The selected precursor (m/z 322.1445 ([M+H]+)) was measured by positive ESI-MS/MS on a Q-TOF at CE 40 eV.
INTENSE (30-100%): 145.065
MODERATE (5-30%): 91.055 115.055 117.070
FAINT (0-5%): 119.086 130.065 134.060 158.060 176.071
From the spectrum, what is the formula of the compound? C20H19NO3
2D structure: O=C(Nc1ccc(C2CC2C(=O)O)cc1)c1ccc2c(c1)CCC2
